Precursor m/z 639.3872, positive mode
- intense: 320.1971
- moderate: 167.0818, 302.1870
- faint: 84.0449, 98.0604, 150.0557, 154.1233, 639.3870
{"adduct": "[2M+H]+", "neutral_mass": "319.1896", "formula": "C17H25N3O3", "fragments": "320.1971 C17H26N3O3+; 302.1870 C17H24N3O2+; 167.0818 C8H11N2O2+; 154.1233 C9H16NO+; 84.0449 C4H6NO+", "groups": "amide, lactam", "smiles": "CC(C)(C)C1NC(=O)CCC1NC(=O)c1noc2c1CCCC2", "instrument": "Bruker timsTOF Pro 2", "collision_energy": "stepped 20/40/60 eV", "ccs": "240.4"}
